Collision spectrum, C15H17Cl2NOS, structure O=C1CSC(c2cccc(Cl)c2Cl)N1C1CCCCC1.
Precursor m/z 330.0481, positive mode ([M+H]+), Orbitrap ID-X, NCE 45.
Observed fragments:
ions = [(55.0540, 19), (83.0851, 14), (173.9867, 21), (178.0321, 11), (188.9325, 100), (247.9699, 29)]
